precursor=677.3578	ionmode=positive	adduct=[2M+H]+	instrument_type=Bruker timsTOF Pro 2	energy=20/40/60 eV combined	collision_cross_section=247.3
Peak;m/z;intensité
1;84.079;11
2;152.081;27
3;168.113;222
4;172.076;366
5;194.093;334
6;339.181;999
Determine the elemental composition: C19H22N4O2. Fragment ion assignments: 339.181 C19H23N4O2+; 194.093 C9H12N3O2+; 172.076 C11H10NO+; 168.113 C8H14N3O+. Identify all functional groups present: amide; benzene ring; indole; piperidine. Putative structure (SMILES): Cc1cc(C)c2cc(C(=O)N3CCCC(c4noc(C)n4)C3)[nH]c2c1. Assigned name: 4,6-dimethyl-2-[3-(5-methyl-1,2,4-oxadiazol-3-yl)piperidine-1-carbonyl]-1H-indole.
